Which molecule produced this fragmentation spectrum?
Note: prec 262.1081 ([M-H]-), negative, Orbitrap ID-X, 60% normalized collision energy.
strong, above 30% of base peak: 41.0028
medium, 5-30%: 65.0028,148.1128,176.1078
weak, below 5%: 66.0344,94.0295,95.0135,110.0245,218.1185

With [M-H]- as the ion type, we get M = 262.1081 + 1.0073 = 263.1154.
Searched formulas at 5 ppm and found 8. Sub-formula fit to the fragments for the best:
C12H19F2NOS -0.6 ppm, 93%
C14H17NO4 -1.5 ppm, 100%
C8H18N5O3P +2.5 ppm, 98%
C7H17N7O2S -4.1 ppm, 77%
C7H14FN7O3 +4.4 ppm, 98%
Fragment-based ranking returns C14H17NO4; error = -1.5 ppm, RDBE = 7.
My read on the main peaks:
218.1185 C13H16NO2-, loss of carbon dioxide (CO2)
176.1078 C11H14NO-, loss of C3H2O3
148.1128 C10H14N-, loss of C4H2O4
110.0245 C5H4NO2-, loss of C9H12O2
95.0135 C5H3O2-, loss of C9H13NO2
66.0344 C4H4N-, loss of C10H12O4
65.0028 C4HO-, loss of C10H15NO3
41.0028 C2HO-, loss of C12H15NO3
Substructures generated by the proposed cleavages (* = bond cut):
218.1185 *c1ccc(C(=O)N2CC3CCCCC3C2)o1
65.0028 *c1ccc(*)o1
Match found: C14H17NO4 / C1CCC2CN(C(=O)c3ccc(C(=O)O)o3)CC2C1
